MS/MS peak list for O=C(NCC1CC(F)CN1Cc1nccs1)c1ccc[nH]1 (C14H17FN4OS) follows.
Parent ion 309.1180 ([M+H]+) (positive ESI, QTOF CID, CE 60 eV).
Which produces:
80.0500 (15, C5H6N+), 82.0655 (48, C5H8N+), 86.0063 (9, C3H4NS+), 88.0564 (7, C4H7FN+), 94.0292 (100, C5H4NO+), 94.0658 (51), 98.0064 (67, C4H4NS+), 102.0718 (69, C5H9FN+), 111.0925 (37, C6H11N2+), 112.0225 (9), 114.0721 (41, C6H9FN+), 131.0987 (20, C6H12FN2+)
Collision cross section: 166.9
